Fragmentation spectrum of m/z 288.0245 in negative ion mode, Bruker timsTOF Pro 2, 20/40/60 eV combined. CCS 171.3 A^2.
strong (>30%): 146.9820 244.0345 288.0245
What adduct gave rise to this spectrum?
[M-H]-
Mass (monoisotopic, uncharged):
289.0317
Formula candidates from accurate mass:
C12H10ClF2NO3 (+0.2 ppm), C13H5F6N (-2.9 ppm), C18H5F2NO (-7.4 ppm), C9H4FN9S (+8.1 ppm); 47 CHNOPSFCl formulas within 10 ppm
Give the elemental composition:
C12H10ClF2NO3
Losses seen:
CO2 (carbon dioxide) to 244.0345
Identify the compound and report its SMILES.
O=C(O)C1CCN(C(=O)c2cc(F)c(F)cc2Cl)C1
